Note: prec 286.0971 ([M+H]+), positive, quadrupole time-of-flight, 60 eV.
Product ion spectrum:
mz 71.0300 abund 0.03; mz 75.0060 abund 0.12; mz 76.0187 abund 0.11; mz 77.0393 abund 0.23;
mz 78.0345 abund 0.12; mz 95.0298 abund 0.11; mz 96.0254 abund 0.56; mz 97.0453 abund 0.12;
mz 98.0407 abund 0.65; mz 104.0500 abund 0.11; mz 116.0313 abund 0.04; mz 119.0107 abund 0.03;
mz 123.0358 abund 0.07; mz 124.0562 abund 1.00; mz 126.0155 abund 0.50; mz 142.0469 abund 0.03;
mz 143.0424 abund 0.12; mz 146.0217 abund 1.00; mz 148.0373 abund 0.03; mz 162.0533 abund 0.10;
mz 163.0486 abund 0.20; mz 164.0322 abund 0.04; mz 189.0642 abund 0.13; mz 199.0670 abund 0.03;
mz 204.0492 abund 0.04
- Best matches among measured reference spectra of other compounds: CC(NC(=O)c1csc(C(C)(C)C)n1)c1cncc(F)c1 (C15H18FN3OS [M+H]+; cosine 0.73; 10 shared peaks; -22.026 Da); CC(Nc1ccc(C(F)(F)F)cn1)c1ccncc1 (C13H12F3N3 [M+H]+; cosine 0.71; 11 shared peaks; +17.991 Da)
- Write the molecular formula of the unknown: C13H11F4N3
- Structure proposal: CC(Nc1ccc(C(F)(F)F)cn1)c1cncc(F)c1
